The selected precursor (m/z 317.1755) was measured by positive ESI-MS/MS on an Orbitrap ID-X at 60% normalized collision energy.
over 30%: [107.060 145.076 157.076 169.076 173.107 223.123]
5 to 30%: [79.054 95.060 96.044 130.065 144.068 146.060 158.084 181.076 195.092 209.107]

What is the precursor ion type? [M+H]+
Molecular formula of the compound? C20H20N4
Deduce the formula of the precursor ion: C20H21N4+
Main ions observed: 223.123 C15H15N2+, 173.107 C11H13N2+, 169.076 C11H9N2+, 145.076 C9H9N2+, 107.060 C6H7N2+
Please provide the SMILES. c1ccc(N2CC3CCN(c4nccc5ccccc45)C3C2)nc1
Identified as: 1-[5-(pyridin-2-yl)-octahydropyrrolo[3,4-b]pyrrol-1-yl]isoquinoline
